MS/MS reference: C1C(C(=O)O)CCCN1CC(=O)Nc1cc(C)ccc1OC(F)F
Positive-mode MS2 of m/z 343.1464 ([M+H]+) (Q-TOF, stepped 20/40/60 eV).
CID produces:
96.0811 (2), 99.0444 (12), 124.0763 (9), 142.0870 (100), 152.0711 (5), 343.1470 (45)
Collision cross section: 179.8
